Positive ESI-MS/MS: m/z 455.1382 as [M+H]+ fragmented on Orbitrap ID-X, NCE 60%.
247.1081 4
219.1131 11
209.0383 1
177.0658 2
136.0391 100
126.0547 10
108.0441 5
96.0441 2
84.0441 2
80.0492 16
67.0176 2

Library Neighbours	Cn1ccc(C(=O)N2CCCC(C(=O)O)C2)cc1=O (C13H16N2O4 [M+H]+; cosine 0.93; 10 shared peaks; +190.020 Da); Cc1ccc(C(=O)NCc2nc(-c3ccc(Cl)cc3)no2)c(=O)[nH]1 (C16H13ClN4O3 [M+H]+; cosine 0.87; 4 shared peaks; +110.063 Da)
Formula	C22H22N4O5S
Precursor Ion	C22H23N4O5S+
Fragments	219.1131 C12H15N2O2+, 136.0391 C7H6NO2+, 80.0492 C5H6N+
Smiles	Cn1ccc(C(=O)N2CCCCC2C(=O)Nc2nc3cc4c(cc3s2)OCCO4)cc1=O
